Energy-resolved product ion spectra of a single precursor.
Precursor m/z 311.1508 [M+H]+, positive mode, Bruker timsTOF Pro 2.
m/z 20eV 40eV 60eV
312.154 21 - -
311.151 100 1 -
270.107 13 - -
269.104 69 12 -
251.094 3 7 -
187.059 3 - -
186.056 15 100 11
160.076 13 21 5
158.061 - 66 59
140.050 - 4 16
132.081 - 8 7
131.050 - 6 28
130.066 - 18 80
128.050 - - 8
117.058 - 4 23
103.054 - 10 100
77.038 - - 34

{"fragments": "269.104 C14H13N4O2+; 186.056 C11H8NO2+; 160.076 C10H10NO+; 158.061 C10H8NO+; 140.050 C10H6N+; 130.066 C9H8N+; 117.058 C8H7N+; 77.038 C6H5+", "formula": "C17H18N4O2", "smiles": "Cc1nc(-c2ccco2)ccc1C(=O)Nc1ccnn1C(C)C"}
